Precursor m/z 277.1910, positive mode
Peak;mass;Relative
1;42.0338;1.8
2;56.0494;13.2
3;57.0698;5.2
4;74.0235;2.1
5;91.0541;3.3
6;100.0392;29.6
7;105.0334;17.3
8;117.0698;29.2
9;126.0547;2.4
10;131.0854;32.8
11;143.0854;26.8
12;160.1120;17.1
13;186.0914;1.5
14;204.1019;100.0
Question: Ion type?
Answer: [M+H]+
Question: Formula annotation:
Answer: C16H24N2O2
Question: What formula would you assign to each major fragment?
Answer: 204.1019 C12H14NO2+, 131.0854 C10H11+, 100.0392 C4H6NO2+
Question: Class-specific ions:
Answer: 57.0698 = butyl cation
Question: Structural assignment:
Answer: CC(C)(C)OC(=O)N1CCC(N)(c2ccccc2)CC1
Question: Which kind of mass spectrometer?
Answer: Orbitrap ID-X
Question: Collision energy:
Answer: 30% (normalized)
